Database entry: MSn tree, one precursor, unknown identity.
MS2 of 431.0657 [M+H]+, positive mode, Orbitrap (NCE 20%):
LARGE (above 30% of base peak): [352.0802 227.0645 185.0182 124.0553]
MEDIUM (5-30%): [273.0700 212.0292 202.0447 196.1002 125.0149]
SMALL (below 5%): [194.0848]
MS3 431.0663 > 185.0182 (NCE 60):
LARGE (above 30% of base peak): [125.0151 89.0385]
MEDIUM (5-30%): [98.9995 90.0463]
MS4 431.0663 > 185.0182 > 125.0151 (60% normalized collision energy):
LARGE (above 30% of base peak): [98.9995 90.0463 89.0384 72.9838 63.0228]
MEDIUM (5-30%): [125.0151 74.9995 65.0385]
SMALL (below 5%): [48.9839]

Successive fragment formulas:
C18H21ClFN2O3S2+ -(C11H15ClO2S)-> C7H6FN2OS+ -(C2H4S)-> C5H2FN2O+
Top-ranked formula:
C18H20ClFN2O3S2
Which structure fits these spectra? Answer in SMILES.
CS(=O)(=O)N(CC(=O)NCCSCc1cccc(Cl)c1)c1ccc(F)cc1
Best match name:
N-{2-[(3-chlorobenzyl)sulfanyl]ethyl}-2-[4-fluoro(methylsulfonyl)anilino]acetamide
